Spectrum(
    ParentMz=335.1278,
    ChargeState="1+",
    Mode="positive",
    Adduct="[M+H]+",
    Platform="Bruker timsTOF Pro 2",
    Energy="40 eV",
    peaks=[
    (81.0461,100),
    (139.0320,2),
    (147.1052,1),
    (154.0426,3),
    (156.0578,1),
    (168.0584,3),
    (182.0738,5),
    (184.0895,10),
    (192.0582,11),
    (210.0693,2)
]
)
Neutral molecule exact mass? 334.1197
Which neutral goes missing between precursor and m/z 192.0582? C5H9N3O2
Provide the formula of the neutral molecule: C16H19ClN4O2
How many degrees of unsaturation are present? 9
Structure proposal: c1(Cl)ccc(CC)c(NC(=O)C(=O)NCc2cc[nH]n2)c1CC
Name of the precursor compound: N'-(3-chloro-2,6-diethylphenyl)-N-[(1H-pyrazol-3-yl)methyl]ethanediamide
